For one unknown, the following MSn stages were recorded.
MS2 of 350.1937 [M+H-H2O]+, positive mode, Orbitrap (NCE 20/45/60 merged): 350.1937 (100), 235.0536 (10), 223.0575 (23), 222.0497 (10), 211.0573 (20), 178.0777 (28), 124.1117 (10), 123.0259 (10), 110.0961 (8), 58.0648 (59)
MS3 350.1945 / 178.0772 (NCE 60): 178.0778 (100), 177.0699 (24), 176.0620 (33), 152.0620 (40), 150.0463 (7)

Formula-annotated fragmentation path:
C23H28NS+, minus C9H18NS gives C14H10+
What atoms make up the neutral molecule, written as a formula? C23H29NOS. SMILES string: C(C1CCCCC1C1(O)c2ccccc2CSc2ccccc21)N(C)C. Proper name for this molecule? 11-)2-)(dimethylamino)methyl(cyclohexyl(-6H-benzo)c()1(benzothiepin-11-ol.
